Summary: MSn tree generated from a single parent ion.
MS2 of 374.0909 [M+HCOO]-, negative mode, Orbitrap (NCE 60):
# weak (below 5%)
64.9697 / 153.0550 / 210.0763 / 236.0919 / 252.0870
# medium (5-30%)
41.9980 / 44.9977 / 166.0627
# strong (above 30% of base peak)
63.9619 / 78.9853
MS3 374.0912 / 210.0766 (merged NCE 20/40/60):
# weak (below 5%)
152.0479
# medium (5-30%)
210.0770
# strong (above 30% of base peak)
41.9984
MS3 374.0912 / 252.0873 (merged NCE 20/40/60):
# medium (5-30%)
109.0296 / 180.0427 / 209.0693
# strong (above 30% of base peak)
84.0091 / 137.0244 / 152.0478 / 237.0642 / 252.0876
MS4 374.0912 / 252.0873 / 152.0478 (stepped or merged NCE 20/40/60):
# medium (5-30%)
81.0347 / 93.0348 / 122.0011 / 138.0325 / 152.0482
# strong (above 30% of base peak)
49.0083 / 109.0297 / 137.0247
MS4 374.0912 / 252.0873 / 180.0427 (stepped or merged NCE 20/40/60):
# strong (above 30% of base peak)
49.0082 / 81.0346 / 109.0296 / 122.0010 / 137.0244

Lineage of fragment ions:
C15H20NO8S-, minus C5H8O4S gives C10H12NO4-
{"formula": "C14H19NO6S", "smiles": "COc1cc(C(=O)NC2CCS(=O)(=O)C2)cc(OC)c1OC"}
